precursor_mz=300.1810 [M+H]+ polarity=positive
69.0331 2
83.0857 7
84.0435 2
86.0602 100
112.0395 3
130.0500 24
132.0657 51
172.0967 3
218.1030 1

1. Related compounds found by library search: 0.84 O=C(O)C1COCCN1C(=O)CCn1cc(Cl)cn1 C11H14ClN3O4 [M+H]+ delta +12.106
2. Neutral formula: C15H25NO5
3. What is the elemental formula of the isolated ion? C15H26NO5+
4. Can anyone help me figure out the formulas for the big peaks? 172.0967 C8H14NO3+, 132.0657 C5H10NO3+, 130.0500 C5H8NO3+, 86.0602 C4H8NO+, 83.0857 C6H11+
5. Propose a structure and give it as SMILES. CCC(OC1CCCCC1)C(=O)N1CCOC(C(=O)O)C1
6. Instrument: Bruker timsTOF Pro 2
7. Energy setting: 40 eV
8. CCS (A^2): 169.8
